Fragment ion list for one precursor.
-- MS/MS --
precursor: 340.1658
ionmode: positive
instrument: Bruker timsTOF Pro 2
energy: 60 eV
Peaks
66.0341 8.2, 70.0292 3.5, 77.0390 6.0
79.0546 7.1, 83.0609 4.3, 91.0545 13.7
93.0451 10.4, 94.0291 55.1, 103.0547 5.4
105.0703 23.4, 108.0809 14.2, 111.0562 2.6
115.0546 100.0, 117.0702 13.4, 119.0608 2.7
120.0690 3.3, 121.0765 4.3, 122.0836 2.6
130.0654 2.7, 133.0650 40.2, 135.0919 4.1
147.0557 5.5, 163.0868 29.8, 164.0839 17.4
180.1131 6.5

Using [M+H]+, the arithmetic 340.1658 - 1.0073 gives 339.1585 Da for M.
With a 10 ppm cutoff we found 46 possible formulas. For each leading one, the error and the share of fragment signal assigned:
C19H21N3O3 +0.7 ppm, 99%
C12H21N9OS -1.3 ppm, 99%
C16H22FN3O4 -2.7 ppm, 99%
C14H22ClN7O +3.2 ppm, 99%
C13H22N7O2P +3.7 ppm, 99%
Parsimony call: C19H21N3O3 (+0.7 ppm, RDBE 11) beats C12H21N9OS, which covers the fragments equally but needs more heteroatom kinds.
Major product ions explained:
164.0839 C8H10N3O+, loss of C11H12O2
163.0868 C9H11N2O+, loss of C10H11NO2
133.0650 C9H9O+, loss of C10H13N3O2
115.0546 C9H7+, loss of C10H15N3O3
105.0703 C8H9+, loss of C11H13N3O3
Interpreted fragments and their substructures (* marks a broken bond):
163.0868 *C(=O)c1cnc(C(C)C)nc1C
115.0546 *C1CC(*)c2ccccc21
Our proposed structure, C1(NC(=O)c2cnc(C(C)C)nc2C)CC(C(=O)O)c2ccccc21, matches the formula C19H21N3O3.
